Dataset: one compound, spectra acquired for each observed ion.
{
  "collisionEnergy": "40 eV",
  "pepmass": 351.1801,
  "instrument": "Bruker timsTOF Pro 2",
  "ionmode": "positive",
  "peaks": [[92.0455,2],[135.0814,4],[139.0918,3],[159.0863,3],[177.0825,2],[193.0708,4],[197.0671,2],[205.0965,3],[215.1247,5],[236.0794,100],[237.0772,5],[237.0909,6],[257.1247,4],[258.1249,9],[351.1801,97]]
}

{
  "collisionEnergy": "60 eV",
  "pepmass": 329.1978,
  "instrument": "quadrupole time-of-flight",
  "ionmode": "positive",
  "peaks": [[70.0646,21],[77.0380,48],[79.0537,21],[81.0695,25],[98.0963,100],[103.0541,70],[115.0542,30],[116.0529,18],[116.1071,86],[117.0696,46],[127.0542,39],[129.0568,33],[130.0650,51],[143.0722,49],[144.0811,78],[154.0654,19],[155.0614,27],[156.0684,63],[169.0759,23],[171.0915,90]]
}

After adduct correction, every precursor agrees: 328.1909 from 351.1801 as [M+Na]+; 328.1905 from 329.1978 as [M+H]+.
Elemental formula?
C18H24N4O2
Assigned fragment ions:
from the [M+Na]+ precursor, 257.1247 C13H18N2NaO2+, 236.0794 C12H11N3NaO+
Give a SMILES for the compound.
CC(NC(=O)N1CCCC(CO)C1)c1cccc(-n2cccn2)c1
